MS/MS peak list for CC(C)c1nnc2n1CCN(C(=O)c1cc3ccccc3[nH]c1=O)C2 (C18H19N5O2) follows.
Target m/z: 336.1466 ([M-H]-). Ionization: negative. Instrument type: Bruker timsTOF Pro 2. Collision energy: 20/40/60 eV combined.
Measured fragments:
| m/z | rel. int. | ion |
|---|---|---|
| 116.0499 | 9 | C8H6N- |
| 144.0452 | 80 | C9H6NO- |
| 213.0671 | 100 | C12H9N2O2- |
| 318.1361 | 2 | C18H16N5O- |
| 336.1469 | 71 | C18H18N5O2- |
CCS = 186.3
